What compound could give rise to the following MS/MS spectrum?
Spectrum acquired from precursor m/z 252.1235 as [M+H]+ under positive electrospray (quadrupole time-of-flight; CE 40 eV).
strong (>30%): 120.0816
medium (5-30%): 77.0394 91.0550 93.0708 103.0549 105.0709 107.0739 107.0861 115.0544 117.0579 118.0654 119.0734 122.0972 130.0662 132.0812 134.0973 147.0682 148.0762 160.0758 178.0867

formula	C13H17NO4
smiles	CCOCC(=O)Nc1cc(C(=O)O)c(C)cc1C
name	5-(2-ethoxyacetamido)-2,4-dimethylbenzoic acid
